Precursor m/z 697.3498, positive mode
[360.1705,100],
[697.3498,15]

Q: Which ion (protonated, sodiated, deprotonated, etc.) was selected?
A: [2M+Na]+
Q: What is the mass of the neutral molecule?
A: 337.1802
Q: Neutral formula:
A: C17H24FN3O3
Q: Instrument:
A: Bruker timsTOF Pro 2
Q: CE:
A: 20 eV
Q: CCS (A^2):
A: 260.7
